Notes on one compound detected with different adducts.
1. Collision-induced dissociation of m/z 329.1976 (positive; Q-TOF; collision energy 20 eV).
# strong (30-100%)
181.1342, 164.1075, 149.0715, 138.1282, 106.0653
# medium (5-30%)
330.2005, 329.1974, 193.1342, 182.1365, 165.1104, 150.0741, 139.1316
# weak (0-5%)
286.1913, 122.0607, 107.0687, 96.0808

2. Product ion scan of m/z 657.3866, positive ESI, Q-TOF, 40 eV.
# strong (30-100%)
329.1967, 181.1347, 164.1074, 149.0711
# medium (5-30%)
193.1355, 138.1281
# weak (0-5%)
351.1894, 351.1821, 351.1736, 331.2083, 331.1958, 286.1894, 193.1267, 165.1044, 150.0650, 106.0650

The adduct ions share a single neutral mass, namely 328.1903 from 329.1976 as [M+H]+, 328.1897 from 657.3866 as [2M+H]+.
1. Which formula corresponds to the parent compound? C18H24N4O2
2. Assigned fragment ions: from the [M+H]+ precursor, 181.1342 C10H17N2O+; 164.1075 C10H14NO+; 149.0715 C8H9N2O+; 138.1282 C9H16N+; 106.0653 C7H8N+
3. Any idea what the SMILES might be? c1c(C(=O)NCc2ccc(NC(N)=O)cc2)c(C)n(C(C)C)c1C
